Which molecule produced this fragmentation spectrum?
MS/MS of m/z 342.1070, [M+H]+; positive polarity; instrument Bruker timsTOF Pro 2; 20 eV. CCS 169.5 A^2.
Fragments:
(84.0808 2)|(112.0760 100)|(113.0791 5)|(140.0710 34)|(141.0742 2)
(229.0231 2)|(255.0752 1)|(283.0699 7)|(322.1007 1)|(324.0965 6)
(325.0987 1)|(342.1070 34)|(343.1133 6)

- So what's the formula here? C15H14F3N3O3
- Structure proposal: O(c1ccccc1-c1noc(C2(C(=O)NC)CCC2)n1)C(F)(F)F
